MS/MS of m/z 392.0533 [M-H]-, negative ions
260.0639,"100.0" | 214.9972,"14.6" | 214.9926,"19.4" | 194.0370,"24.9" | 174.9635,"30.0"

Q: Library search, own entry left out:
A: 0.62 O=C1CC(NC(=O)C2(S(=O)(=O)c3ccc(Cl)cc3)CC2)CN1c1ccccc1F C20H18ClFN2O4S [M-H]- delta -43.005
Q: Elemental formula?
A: C19H17ClFNO3S
Q: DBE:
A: 11
Q: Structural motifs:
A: amide, sulfone, benzene ring, aryl fluoride, aryl chloride
Q: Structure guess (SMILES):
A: O=C(NC1CC1c1ccc(F)cc1)C1(S(=O)(=O)c2ccc(Cl)cc2)CC1
Q: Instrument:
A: Bruker timsTOF Pro 2
Q: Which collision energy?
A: 20 eV
Q: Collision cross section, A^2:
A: 206.5
